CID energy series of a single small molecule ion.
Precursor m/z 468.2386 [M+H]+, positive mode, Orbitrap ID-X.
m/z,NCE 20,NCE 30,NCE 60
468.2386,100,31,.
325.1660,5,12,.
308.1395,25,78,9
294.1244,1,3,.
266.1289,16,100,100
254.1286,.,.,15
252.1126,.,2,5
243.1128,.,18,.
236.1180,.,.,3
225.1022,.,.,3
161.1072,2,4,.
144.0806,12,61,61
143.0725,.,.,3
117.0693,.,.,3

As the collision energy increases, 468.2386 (C28H30N5O2+) gives way to 266.1289 (C16H16N3O+) as the dominant ion.
What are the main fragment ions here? 325.1660 C18H21N4O2+; 308.1395 C18H18N3O2+; 266.1289 C16H16N3O+; 254.1286 C15H16N3O+; 144.0806 C10H10N+
What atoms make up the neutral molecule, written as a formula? C28H29N5O2
Best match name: N-[2-(1H-INDOL-3-YL)ETHYL]-3-{6-METHOXY-3,4-DIMETHYL-1-PHENYL-1H-PYRAZOLO[3,4-B]PYRIDIN-5-YL}PROPANAMIDE
SMILES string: COc1nc2c(c(C)nn2-c2ccccc2)c(C)c1CCC(=O)NCCc1c[nH]c2ccccc12
